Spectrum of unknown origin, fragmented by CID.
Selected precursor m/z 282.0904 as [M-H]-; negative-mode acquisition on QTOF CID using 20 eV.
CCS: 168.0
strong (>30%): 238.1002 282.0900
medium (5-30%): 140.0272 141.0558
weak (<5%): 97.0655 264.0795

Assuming [M-H]-, subtracting the adduct gives 282.0904 + 1.0073 = 283.0977 Da for the neutral.
28 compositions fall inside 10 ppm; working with C14H18ClNO3 (+0.5 ppm; RDBE 6).
With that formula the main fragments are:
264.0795 C14H15ClNO2-, loss of water (H2O)
238.1002 C13H17ClNO-, loss of carbon dioxide (CO2)
141.0558 C7H9O3-, loss of C7H8ClN
140.0272 C7H7ClN-, loss of C7H10O3
97.0655 C6H9O-, loss of C8H8ClNO2
With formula C14H18ClNO3, the structure that explains the spectrum is Cc1ccc(NC(=O)CC(C)(C)CC(=O)O)cc1Cl.
